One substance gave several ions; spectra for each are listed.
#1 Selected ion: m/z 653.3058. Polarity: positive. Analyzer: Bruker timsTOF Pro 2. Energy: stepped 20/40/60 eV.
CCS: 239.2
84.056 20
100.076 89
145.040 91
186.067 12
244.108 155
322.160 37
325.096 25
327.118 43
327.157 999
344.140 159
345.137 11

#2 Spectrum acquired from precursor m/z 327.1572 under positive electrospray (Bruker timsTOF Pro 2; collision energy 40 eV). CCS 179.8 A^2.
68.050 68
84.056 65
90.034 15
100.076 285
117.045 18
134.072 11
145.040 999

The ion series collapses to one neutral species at 326.1493 from 653.3058 as [2M+H]+, 326.1499 from 327.1572 as [M+H]+.
Formula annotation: C16H18N6O2
Fragment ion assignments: from the [2M+H]+ precursor, 327.157 C16H19N6O2+; 244.108 C13H14N3O2+; 145.040 C8H5N2O+; 100.076 C5H10NO+
Q: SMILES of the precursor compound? COC1CC(c2nncn2C)N(C(=O)c2n[nH]c3ccccc23)C1
